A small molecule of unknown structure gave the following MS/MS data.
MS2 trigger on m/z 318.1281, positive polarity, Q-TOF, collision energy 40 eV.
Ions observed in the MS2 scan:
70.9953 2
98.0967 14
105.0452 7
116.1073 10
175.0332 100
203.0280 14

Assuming [M+H]+, subtracting the adduct gives 318.1281 - 1.0073 = 317.1208 Da for the neutral.
49 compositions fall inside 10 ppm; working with C16H19N3O2S (+3.2 ppm; RDBE 9).
Main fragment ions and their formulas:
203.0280 C10H7N2OS+, loss of C6H13NO
175.0332 C9H7N2S+, loss of C7H13NO2
116.1073 C6H14NO+, loss of C10H6N2OS
98.0967 C6H12N+, loss of C10H8N2O2S
Portions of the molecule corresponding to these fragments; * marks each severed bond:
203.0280 *C(=O)Cc1csc(-c2ccccn2)n1
175.0332 *Cc1csc(-c2ccccn2)n1
116.1073 *N1CC(C)OC(C)C1
ID: CC1CN(C(=O)Cc2csc(-c3ccccn3)n2)CC(C)O1  FORMULA: C16H19N3O2S
